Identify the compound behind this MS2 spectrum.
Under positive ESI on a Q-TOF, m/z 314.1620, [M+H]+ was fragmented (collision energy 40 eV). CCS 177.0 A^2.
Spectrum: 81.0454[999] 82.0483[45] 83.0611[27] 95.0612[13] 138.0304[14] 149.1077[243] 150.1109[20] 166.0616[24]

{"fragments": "149.1077 C9H13N2+; 81.0454 C4H5N2+", "formula": "C16H19N5O2", "rdbe": "10", "smiles": "CCn1cc(C#N)c(=O)n(Cc2ccn(C3CCCC3)n2)c1=O"}
